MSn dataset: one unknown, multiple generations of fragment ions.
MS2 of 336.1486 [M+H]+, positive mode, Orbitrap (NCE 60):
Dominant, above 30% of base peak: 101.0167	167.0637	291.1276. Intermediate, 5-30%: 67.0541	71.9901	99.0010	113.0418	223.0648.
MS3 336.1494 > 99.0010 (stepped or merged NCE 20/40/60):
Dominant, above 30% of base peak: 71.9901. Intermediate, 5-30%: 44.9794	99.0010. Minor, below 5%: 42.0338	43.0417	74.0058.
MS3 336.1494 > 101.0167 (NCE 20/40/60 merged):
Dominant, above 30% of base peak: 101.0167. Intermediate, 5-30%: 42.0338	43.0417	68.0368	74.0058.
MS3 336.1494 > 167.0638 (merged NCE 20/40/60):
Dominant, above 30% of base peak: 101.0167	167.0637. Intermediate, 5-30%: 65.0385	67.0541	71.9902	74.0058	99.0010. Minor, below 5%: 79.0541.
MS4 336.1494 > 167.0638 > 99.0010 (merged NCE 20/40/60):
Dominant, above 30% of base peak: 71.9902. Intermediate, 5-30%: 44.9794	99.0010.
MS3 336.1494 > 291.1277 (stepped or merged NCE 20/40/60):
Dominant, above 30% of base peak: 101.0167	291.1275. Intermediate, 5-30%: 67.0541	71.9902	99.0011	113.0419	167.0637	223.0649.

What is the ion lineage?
C15H22N5O2S+ -(CH3NO)-> C14H19N4OS+
1. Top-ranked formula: C15H21N5O2S
2. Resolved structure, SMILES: NC(=O)C1(O)CCN(c2nn3cc(C4CCCC4)nc3s2)CC1
